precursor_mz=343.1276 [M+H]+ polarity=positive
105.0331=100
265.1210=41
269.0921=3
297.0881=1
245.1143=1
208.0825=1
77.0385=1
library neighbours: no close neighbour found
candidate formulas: C18H21ClF2O2 (+1.5 ppm), C18H18N2O5 (-3.6 ppm), C17H24FO2PS (-4.5 ppm); 39 CHNOPSFCl formulas within 5 ppm
formula: C18H18N2O5
class: Organic acids and derivatives > Carboxylic acids and derivatives > Amino acids, peptides, and analogues
smiles: CCOC(=O)C(Cc1ccc([N+](=O)[O-])cc1)NC(=O)c1ccccc1
instrument: Orbitrap ID-X
collision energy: NCE 20%
